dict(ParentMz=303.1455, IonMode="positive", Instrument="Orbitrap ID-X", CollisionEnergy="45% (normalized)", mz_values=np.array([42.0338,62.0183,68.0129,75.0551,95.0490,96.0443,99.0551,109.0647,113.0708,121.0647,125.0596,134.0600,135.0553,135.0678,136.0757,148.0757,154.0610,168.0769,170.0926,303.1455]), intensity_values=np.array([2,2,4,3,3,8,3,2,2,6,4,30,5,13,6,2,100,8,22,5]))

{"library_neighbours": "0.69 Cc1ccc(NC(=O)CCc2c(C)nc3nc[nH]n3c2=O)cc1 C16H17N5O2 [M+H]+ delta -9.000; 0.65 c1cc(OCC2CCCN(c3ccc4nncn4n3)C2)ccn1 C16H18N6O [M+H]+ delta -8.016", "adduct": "[M+H]+", "neutral_mass": "302.1379", "formula": "C15H18N4O3", "precursor_ion": "C15H19N4O3+", "smiles": "CCN(N=Cc1ccc(OC)cc1)c1cc(=O)n(C)c(=O)[nH]1", "name": "4-methoxybenzaldehyde ethyl(1-methyl-2,6-dioxo-1,2,3,6-tetrahydropyrimidin-4-yl)hydrazone"}
